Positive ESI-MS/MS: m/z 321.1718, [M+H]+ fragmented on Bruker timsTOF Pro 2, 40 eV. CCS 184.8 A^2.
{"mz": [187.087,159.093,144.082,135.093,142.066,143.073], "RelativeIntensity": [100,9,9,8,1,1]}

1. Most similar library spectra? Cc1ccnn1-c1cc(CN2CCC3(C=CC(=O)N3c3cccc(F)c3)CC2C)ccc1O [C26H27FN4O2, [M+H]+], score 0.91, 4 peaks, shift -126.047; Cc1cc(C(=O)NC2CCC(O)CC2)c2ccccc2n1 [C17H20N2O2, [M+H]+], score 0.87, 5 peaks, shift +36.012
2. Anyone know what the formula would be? C19H20N4O
3. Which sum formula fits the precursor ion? C19H21N4O+
4. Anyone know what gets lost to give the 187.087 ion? C8H10N2
5. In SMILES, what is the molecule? Cc1cc(C(=O)NC2CCCc3c2cnn3C)c2ccccc2n1
